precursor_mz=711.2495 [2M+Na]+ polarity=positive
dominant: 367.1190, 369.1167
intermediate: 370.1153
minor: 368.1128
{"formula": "C16H22ClFN2O3", "precursor_ion": "C32H44Cl2F2N4NaO6+", "instrument": "Bruker timsTOF Pro 2", "collision_energy": "40 eV", "ccs": "248.1"}
